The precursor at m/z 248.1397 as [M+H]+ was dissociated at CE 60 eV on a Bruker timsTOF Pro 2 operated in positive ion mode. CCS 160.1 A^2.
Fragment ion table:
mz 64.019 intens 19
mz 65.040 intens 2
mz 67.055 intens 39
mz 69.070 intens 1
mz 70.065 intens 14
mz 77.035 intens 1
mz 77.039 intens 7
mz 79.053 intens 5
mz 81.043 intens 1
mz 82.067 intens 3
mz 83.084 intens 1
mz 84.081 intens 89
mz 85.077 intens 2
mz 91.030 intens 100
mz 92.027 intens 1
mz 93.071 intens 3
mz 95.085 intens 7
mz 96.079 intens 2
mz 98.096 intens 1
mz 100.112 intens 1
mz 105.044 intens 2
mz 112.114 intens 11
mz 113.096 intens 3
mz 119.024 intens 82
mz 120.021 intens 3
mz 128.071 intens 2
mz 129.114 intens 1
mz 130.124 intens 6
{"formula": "C13H17N3O2", "precursor_ion": "C13H18N3O2+", "fragments": "119.024 C6H3N2O+; 91.030 C5H3N2+; 84.081 C5H10N+; 67.055 C5H7+; 64.019 C4H2N+", "rdbe": "7", "smiles": "c1(C#N)c[nH]c(C(=O)N2CCCCC2CCO)c1", "name": "5-[2-(2-hydroxyethyl)piperidine-1-carbonyl]-1H-pyrrole-3-carbonitrile"}
